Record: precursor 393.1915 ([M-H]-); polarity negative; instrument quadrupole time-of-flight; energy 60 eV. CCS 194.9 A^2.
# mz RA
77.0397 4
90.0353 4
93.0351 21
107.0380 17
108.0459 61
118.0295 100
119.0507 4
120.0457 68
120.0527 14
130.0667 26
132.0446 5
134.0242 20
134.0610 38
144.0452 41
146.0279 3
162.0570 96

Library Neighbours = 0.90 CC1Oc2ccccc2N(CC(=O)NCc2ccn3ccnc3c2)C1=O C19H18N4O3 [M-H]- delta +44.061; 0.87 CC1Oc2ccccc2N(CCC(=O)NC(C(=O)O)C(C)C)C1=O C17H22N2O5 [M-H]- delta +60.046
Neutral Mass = 394.2005
Formula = C22H26N4O3
Groups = amide, lactam, benzene ring, pyridine, piperidine
Smiles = CC1Oc2ccccc2N(CC(=O)NCc2ccnc(N3CCCCC3)c2)C1=O
